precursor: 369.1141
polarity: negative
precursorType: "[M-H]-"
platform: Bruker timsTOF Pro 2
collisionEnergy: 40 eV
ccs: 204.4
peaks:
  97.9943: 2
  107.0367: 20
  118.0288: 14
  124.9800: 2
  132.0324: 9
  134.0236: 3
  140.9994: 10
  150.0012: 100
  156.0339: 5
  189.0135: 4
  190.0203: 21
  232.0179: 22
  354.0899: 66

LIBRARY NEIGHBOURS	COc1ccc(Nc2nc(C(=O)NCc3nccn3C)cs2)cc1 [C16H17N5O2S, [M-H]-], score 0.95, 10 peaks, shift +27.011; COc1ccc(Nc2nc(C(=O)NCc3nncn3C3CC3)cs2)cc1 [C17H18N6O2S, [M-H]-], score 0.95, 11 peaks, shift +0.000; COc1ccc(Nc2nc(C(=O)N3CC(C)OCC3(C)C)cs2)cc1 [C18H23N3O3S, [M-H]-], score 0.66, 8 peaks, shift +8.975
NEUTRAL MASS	370.1212
FORMULA	C17H18N6O2S
NEUTRAL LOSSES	CH3 (a methyl radical) to 354.0899
SMILES	COc1ccc(Nc2nc(C(=O)NC3CCCn4ncnc43)cs2)cc1
